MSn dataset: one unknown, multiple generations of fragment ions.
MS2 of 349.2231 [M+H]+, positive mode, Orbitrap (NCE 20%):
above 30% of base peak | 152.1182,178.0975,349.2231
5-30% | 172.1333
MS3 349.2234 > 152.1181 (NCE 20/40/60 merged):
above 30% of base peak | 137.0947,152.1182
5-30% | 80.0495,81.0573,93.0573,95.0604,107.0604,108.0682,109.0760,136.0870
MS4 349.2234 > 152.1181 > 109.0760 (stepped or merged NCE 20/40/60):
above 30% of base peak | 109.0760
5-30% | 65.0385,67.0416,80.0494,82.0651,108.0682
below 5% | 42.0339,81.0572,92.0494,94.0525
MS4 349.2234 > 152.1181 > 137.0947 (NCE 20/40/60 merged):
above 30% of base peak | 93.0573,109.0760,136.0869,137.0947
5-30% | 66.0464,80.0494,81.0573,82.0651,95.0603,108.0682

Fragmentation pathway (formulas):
C18H29N4O3+ -(C10H15NO3)-> C8H14N3+ -(C2H5N)-> C6H9N2+
C18H29N4O3+ -(C10H15NO3)-> C8H14N3+ -(CH3)-> C7H11N3+
- Molecular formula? C18H28N4O3
- Which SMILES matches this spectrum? Cc1ccc(NC(=O)NC(C)C2CC(C(=O)O)C2(C)C)c(N(C)C)n1
